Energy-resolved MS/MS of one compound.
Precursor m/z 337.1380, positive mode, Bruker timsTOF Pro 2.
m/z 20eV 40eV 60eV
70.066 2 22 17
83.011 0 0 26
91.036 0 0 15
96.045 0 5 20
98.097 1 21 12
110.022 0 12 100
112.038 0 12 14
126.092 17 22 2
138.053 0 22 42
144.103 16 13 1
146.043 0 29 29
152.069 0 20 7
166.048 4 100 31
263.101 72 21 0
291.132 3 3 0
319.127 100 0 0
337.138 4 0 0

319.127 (C14H18F3N2O3+) rules the low-energy spectrum, and 110.022 (C3H3F3N+) rules the high-energy one.
ADDUCT: [M+H]+
FRAGMENTS: 319.127 C14H18F3N2O3+, 263.101 C11H14F3N2O2+, 166.048 C6H7F3NO+, 152.069 C6H9F3N+, 144.103 C7H14NO2+, 138.053 C5H7F3N+, 126.092 C7H12NO+, 112.038 C3H5F3N+
FORMULA: C14H19F3N2O4
SMILES: CC(CN(C(=O)C1CC(=O)N(CC(F)(F)F)C1)C1CC1)C(=O)O
